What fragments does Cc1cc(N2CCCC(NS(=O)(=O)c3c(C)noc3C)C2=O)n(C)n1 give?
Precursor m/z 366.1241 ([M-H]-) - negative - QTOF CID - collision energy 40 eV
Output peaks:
# Major [over 30%]
96.045, 110.072, 136.088, 160.007, 175.018, 179.130
# Moderate [5 to 30%]
84.045, 95.048, 118.981, 177.114, 338.130, 366.123
Collision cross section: 183.1
